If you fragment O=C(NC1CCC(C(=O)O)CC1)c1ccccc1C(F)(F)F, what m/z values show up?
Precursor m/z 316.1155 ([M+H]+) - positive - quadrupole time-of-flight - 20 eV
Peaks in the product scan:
<pre>
peak 170.0419 6.8
peak 173.0216 100.0
peak 298.1055 11.0
peak 316.1155 9.7
</pre>
Collision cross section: 162.2
